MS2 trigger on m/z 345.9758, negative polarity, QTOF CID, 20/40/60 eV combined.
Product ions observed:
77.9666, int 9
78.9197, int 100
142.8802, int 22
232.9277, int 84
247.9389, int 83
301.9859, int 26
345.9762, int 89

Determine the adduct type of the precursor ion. [M-H]-. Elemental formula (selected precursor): C12H13BrNO4S-. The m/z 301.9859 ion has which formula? C11H13BrNO2S-. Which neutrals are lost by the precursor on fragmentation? CO2 (carbon dioxide) to 301.9859. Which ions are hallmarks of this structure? 78.9197 = bromide. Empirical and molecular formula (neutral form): C12H14BrNO4S. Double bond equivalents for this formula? 6. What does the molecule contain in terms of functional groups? carboxylic acid; sulfonamide; benzene ring; aryl bromide. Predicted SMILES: c1cc(C)cc(Br)c1S(=O)(=O)NC1CC(C(=O)O)C1. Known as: 3-(2-bromo-4-methylbenzenesulfonamido)cyclobutane-1-carboxylic acid.
